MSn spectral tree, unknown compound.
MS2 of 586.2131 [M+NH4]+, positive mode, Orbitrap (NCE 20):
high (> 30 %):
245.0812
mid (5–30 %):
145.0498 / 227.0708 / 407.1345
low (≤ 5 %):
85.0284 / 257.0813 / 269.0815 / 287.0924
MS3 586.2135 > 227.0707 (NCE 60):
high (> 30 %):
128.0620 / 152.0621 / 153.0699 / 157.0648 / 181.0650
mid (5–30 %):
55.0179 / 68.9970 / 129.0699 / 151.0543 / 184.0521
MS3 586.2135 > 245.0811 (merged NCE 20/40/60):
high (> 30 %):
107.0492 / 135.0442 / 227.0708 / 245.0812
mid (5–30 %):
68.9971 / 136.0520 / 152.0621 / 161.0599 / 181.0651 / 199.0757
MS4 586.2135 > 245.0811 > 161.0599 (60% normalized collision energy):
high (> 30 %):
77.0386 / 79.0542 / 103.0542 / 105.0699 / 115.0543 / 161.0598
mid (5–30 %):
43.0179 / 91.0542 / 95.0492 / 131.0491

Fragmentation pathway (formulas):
C26H36NO14+ -(C12H25NO11)-> C14H11O3+
C26H36NO14+ -(C12H23NO10)-> C14H13O4+ -(C4H4O2)-> C10H9O2+
Proposed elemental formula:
C26H32O14
Q: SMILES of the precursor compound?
OCC1OC(Oc2cc(O)cc(C=Cc3ccc(OC4OC(CO)C(O)C(O)C4O)cc3O)c2)C(O)C(O)C1O
Which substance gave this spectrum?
Mulberroside A
